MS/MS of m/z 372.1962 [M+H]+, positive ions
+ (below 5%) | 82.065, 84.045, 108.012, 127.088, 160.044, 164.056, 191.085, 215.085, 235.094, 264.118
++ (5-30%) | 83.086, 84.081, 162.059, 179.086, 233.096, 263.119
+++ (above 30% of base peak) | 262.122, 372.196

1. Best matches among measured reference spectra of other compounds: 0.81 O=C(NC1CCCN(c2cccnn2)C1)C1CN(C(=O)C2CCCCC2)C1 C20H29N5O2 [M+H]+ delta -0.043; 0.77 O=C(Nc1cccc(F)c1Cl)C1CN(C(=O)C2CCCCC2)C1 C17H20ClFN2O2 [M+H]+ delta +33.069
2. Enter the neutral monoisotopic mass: 371.1879
3. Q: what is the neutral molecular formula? C17H29N3O4S
4. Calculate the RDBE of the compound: 5
5. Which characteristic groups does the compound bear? amide, sulfonamide, pyrrolidine
6. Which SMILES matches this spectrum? CS(=O)(=O)N1CCC(CNC(=O)C2CN(C(=O)C3CCCCC3)C2)C1
7. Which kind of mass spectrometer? Bruker timsTOF Pro 2
8. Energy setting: 20/40/60 eV combined
9. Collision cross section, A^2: 183.6
